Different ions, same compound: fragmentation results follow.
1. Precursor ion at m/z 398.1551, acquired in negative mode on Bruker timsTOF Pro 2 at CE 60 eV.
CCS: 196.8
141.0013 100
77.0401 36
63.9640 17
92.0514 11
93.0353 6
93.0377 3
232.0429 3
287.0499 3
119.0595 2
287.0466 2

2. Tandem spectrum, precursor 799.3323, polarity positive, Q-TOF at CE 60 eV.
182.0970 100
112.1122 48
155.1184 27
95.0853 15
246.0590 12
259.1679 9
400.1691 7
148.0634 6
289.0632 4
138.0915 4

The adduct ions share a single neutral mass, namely 399.1624 from 398.1551 as [M-H]-; 399.1625 from 799.3323 as [2M+H]+.
formula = C21H25N3O3S
fragments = from the [2M+H]+ precursor, 400.1691 C21H26N3O3S+; 246.0590 C13H12NO2S+; 155.1184 C8H15N2O+; 112.1122 C7H14N+; 95.0853 C7H11+
smiles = O=C(NCc1ccccc1NS(=O)(=O)c1ccccc1)N1CC(CC2CC2)C1
